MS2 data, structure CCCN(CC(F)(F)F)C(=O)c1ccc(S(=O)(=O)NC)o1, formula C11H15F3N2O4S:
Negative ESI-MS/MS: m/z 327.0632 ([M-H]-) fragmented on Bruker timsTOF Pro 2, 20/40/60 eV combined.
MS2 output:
MZ = 307.057 intensity = 100 ann = C11H13F2N2O4S-, MZ = 327.064 intensity = 46 ann = C11H14F3N2O4S-, MZ = 248.078 intensity = 28
MZ = 223.089 intensity = 15, MZ = 165.011 intensity = 10, MZ = 208.065 intensity = 10
MZ = 151.008 intensity = 8, MZ = 180.034 intensity = 8, MZ = 145.004 intensity = 7
MZ = 194.062 intensity = 6 ann = C10H9FNO2-, MZ = 123.013 intensity = 5, MZ = 92.014 intensity = 5
MZ = 152.015 intensity = 5, MZ = 166.018 intensity = 5, MZ = 137.017 intensity = 4
MZ = 243.096 intensity = 4, MZ = 89.999 intensity = 4, MZ = 139.008 intensity = 3
MZ = 188.059 intensity = 3, MZ = 91.007 intensity = 3
CCS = 165.9
